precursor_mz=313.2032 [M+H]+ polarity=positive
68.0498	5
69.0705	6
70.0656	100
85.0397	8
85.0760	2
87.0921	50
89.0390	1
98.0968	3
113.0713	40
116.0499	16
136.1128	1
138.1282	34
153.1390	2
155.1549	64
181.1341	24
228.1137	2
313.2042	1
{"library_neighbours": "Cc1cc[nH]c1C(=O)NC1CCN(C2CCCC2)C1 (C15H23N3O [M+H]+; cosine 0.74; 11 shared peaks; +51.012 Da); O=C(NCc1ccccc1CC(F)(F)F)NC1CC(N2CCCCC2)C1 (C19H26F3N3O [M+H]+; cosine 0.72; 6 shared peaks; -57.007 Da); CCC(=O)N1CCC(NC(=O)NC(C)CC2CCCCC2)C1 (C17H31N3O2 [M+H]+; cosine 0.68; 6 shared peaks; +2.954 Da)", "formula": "C18H24N4O", "fragments": "155.1549 C9H19N2+, 87.0921 C4H11N2+, 70.0656 C4H8N+", "smiles": "C1CN(C2CCCC2)CC1NC(=O)NCc1cccc(C#N)c1", "name": "1-[(3-cyanophenyl)methyl]-3-(1-cyclopentylpyrrolidin-3-yl)urea", "instrument": "Bruker timsTOF Pro 2", "collision_energy": "40 eV", "ccs": "176.9"}
